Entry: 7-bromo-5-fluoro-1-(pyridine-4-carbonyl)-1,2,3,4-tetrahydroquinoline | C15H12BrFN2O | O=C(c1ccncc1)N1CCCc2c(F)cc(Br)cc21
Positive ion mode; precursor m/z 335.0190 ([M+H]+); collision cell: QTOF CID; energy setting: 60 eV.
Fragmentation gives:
78.0338:7[C5H4N+] 79.0416:100[C5H5N+] 80.0492:20[C5H6N+] 148.0561:14[C9H7FN+] 173.0636:2 199.0675:14[C12H8FN2+] 227.9816:2[C9H8BrFN+] 228.0699:2[C13H9FN2O+] 251.9820:3
CCS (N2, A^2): 167.7
